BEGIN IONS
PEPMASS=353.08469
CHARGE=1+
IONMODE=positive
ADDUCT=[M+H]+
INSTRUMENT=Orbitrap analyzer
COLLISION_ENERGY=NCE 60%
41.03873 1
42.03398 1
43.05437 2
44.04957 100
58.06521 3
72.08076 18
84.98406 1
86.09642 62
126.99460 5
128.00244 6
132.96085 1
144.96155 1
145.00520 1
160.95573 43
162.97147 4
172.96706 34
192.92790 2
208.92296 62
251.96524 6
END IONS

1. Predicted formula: C14H22Cl2N2O2S
2. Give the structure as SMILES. CC(C)NCCN(C(C)C)S(=O)(=O)c1ccc(Cl)cc1Cl
